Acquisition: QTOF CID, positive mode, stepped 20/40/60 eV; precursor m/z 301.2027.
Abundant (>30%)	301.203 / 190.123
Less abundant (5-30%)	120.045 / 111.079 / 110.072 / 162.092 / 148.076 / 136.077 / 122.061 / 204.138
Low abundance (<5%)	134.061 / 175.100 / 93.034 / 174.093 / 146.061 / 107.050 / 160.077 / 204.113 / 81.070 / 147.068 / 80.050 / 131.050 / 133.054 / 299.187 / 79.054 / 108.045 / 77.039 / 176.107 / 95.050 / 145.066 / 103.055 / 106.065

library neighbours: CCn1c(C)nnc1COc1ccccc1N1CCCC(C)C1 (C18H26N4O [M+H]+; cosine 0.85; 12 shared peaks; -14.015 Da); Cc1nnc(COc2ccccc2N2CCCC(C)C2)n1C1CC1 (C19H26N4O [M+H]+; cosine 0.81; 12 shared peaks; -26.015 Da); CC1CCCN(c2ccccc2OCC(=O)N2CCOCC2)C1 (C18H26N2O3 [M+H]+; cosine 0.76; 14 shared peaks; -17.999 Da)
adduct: [M+H]+
candidate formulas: C17H24N4O (+1.4 ppm), C17H32S2 (+2.9 ppm), C15H29N2O2P (-4.1 ppm), C12H24F4N4 (+5.7 ppm); 11 CHNOPSFCl formulas within 10 ppm
formula: C17H24N4O
fragments: 190.123 C12H16NO+, 120.045 C7H6NO+, 110.072 C5H8N3+
smiles: Cc1nnc(COc2ccccc2N2CCCC(C)C2)n1C
